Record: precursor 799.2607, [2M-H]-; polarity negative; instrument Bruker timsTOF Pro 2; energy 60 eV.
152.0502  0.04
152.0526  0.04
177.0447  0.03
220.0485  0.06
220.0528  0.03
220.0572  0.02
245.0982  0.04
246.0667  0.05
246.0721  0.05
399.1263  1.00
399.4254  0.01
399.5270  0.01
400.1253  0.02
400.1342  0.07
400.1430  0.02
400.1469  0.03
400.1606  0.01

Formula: C20H18F2N4O3
Precursor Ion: C40H35F4N8O6-
Smiles: Cc1ccc(C(=O)NCCNC(=O)c2nn(-c3ccc(F)cc3)cc2O)cc1F
